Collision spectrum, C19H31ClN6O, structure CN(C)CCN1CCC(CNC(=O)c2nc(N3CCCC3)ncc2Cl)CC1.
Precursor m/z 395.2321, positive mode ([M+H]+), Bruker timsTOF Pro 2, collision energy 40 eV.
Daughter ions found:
72.083:7[C4H10N+] 124.113:9[C8H14N+] 153.103:2[C8H13N2O+] 167.119:32[C9H15N2O+] 182.049:6[C8H9ClN3+] 184.065:11[C8H11ClN3+] 209.060:3[C9H10ClN4+] 210.070:4 307.133:8[C15H20ClN4O+] 332.164:2[C17H23ClN5+] 350.175:100[C17H25ClN5O+]
Ion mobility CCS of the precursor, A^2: 197.9
